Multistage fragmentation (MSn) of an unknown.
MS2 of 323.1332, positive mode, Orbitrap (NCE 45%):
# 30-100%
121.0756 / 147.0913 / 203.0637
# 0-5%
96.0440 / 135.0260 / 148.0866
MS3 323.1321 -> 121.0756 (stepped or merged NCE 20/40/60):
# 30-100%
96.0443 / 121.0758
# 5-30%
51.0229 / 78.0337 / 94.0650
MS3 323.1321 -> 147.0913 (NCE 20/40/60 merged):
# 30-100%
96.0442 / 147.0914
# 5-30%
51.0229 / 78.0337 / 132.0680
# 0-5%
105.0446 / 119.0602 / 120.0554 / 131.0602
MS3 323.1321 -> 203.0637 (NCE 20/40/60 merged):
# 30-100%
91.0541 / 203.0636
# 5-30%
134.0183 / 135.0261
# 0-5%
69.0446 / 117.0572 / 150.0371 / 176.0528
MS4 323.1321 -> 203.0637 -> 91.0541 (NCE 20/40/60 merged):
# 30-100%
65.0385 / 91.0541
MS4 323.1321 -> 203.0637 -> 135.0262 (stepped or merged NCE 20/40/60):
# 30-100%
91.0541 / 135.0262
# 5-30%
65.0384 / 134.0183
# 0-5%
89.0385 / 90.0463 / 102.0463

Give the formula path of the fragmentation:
C18H19N4S+ -(C11H10N2S)-> C7H9N2+
C18H19N4S+ -(C9H8N2S)-> C9H11N2+
C18H19N4S+ -(C7H8N2)-> C11H11N2S+
Identify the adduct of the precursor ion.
[M+H]+
Neutral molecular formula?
C18H18N4S
Which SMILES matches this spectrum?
c1(-c2csc(N3CCN(c4ccccn4)CC3)n2)ccccc1
